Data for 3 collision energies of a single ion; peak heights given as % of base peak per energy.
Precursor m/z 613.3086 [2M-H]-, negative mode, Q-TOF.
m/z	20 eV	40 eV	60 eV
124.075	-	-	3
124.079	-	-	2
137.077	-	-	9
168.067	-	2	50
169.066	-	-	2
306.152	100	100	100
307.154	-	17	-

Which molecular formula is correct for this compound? C17H22FNO3. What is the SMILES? CC(C)(C(=O)NC1CCC(C(=O)O)CC1)c1cccc(F)c1.
